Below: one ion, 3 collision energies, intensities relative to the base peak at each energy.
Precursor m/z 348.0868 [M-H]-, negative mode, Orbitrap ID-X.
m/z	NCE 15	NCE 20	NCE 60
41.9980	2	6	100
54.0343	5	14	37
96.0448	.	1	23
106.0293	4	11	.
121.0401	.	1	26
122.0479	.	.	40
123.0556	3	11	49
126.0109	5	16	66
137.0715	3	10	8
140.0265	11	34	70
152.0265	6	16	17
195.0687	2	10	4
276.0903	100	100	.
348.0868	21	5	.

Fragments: 195.0687 C10H12ClN2-, 96.0448 C5H6NO-, 54.0343 C3H4N-, 41.9980 CNO-
Formula: C15H16ClN5O3
Smiles: O=C(O)Cn1cc(C(=O)N2CCN(c3cccc(Cl)c3)CC2)nn1
